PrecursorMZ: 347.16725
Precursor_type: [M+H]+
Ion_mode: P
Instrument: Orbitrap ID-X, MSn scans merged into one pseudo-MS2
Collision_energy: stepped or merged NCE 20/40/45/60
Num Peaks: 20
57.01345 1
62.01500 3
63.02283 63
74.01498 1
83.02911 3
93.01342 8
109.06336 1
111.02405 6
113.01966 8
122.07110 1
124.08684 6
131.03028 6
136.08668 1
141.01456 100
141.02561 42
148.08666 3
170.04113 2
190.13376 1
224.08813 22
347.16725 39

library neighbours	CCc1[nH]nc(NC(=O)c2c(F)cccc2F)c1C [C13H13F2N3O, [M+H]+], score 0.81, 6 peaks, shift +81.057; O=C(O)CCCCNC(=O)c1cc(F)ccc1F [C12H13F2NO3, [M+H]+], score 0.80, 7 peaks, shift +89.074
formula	C18H20F2N4O
groups	amide, benzene ring, piperidine, pyrimidine, aryl fluoride
smiles	Cc1cnc(N(C)C2CCCN(C(=O)c3c(F)cccc3F)C2)nc1
